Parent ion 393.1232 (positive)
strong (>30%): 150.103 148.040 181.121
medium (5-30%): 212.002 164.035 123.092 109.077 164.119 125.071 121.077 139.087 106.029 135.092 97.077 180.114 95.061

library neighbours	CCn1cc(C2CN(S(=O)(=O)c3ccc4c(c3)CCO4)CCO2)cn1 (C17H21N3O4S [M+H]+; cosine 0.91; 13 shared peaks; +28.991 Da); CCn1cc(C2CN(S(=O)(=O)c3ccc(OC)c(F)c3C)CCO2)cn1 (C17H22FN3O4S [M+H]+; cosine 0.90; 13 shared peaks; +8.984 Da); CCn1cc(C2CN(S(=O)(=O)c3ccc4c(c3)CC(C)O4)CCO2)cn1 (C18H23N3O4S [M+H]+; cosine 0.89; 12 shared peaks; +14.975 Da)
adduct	[M+H]+
neutral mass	392.1154
formula	C17H20N4O5S
smiles	CCn1cc(C2CN(S(=O)(=O)c3ccc4c(c3)NC(=O)CO4)CCO2)cn1
instrument	Bruker timsTOF Pro 2
collision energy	40 eV
ccs	195.8
